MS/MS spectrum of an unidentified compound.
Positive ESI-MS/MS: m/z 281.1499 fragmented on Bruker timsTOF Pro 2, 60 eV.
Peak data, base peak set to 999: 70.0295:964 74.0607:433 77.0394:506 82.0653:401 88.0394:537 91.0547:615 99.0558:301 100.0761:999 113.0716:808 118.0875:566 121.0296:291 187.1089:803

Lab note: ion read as [M+H]+, so M = 281.1499 - 1.0073 = 280.1426 Da.
10 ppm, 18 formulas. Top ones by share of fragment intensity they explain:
C14H20N2O4 +1.1 ppm, 100%
C11H21FN2O5 -3.0 ppm, 84%
C12H17FN6O -7.7 ppm, 88%
The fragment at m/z 118.0875 argues against C12H17FN6O, since only C14H20N2O4 gives a fit, namely C5H12NO2+.
Going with C14H20N2O4 here - most fragments fit it, +1.1 ppm off, RDBE 6.
Fragment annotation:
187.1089 C8H15N2O3+, loss of C6H6O
118.0875 C5H12NO2+, loss of C9H9NO2
113.0716 C5H9N2O+, loss of C9H12O3
100.0761 C5H10NO+, loss of C9H11NO3; methylene-morpholinium
91.0547 C7H7+, loss of C7H14N2O4
88.0394 C3H6NO2+, loss of C11H15NO2
70.0295 C3H4NO+, loss of C11H17NO3
In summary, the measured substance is O=C(NCCOc1ccccc1)N1CCOC(CO)C1, of composition C14H20N2O4.
